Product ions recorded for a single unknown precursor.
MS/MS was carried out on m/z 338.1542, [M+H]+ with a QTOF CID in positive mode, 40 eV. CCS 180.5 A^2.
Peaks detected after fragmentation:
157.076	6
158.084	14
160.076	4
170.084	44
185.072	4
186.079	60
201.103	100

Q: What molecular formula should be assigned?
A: C16H23N3O3S
Q: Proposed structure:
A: CCCCS(=O)(=O)NC(c1ccc(OC)cc1)c1nccn1C
Q: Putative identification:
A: N-[(4-methoxyphenyl)(1-methyl-1H-imidazol-2-yl)methyl]butane-1-sulfonamide
